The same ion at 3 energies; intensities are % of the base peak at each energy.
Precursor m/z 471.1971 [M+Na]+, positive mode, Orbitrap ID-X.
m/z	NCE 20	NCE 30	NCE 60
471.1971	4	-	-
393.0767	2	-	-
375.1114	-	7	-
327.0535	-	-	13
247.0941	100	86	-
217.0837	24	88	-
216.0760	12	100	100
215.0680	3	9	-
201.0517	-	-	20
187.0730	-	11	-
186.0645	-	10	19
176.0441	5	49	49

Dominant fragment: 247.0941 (C12H16NaO4+) at low energy, 216.0760 (C11H13NaO3+) at high energy.
Question: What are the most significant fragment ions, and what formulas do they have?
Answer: 247.0941 C12H16NaO4+, 217.0837 C11H14NaO3+, 216.0760 C11H13NaO3+, 201.0517 C10H10NaO3+, 187.0730 C10H12NaO2+, 186.0645 C10H11NaO2+, 176.0441 C8H9NaO3+
Question: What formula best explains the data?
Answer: C24H32O8
Question: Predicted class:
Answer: Organic oxygen compounds > Organooxygen compounds
Question: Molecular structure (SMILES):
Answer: O(C)C1=CC2(CC=C)C(C3C(C=CC)=CC2(OC)C(=O)C3(OC)OC)C(OC)(OC)C1=O
Question: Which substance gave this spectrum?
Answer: Isoasatone A
Question: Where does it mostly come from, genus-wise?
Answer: Asarum
